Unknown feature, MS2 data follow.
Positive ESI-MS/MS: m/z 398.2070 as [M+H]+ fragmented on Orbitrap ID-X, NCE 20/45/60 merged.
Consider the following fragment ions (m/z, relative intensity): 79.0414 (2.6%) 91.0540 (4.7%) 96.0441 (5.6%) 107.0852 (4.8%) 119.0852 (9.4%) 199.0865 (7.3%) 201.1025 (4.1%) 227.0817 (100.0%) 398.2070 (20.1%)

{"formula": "C22H27N3O4", "groups": "alcohol; urea; benzene ring; pyridine", "smiles": "Cc1cc(Oc2ccncc2)ccc1NC(=O)NCC12CCC(CO)(CC1)OC2"}
